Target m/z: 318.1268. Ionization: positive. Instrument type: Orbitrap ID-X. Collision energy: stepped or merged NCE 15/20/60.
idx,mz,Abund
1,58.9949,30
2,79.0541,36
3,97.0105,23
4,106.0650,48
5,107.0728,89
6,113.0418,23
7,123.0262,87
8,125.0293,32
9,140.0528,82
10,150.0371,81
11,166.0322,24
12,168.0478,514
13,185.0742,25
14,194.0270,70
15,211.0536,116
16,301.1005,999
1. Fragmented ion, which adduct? [M+H]+
2. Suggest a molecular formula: C16H19N3O2S
3. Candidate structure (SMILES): CCc1c(C)sc(NC(=O)Nc2ccc(C)cc2)c1C(N)=O
